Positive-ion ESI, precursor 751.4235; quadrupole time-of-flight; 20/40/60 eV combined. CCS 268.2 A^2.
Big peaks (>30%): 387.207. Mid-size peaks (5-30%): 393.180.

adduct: [2M+Na]+
formula: C20H29FN2O3
rdbe: 7
